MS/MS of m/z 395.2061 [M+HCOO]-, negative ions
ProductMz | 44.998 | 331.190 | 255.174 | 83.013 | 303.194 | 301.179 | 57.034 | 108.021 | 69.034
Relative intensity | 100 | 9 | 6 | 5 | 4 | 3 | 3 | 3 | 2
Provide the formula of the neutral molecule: C20H30O5
Major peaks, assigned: 331.190 C20H27O4-, 255.174 C18H23O-, 44.998 CHO2-
Which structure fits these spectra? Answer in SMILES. C=C1CCC2C(C)(CO)C(O)CCC2(C)C1CC(O)C1=CCOC1=O
Which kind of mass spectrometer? Orbitrap ID-X
Energy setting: NCE 60
